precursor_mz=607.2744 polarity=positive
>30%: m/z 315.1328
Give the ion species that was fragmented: [2M+Na]+
Which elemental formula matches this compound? C15H20N2O4
MS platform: Bruker timsTOF Pro 2
Which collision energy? 20 eV
Collision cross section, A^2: 242.8
